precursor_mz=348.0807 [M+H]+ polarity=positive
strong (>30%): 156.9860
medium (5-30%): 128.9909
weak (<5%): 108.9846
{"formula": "C18H15ClFNO3", "fragments": "156.9860 C7H3ClFO+, 128.9909 C6H3ClF+", "smiles": "COC(=O)C1CCN(C(=O)c2ccc(F)cc2Cl)c2ccccc21", "name": "methyl 1-(2-chloro-4-fluorobenzoyl)-1,2,3,4-tetrahydroquinoline-4-carboxylate", "instrument": "Bruker timsTOF Pro 2", "collision_energy": "40 eV", "ccs": "170.7"}
